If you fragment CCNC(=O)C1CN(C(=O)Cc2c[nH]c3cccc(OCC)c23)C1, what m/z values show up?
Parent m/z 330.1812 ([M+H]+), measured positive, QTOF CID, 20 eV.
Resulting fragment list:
- ABUNDANT, >30%: 129.103,174.092,330.182
- LESS ABUNDANT, 5-30%: 100.077,202.087
- LOW ABUNDANCE, <5%: 302.150
CCS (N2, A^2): 183.4
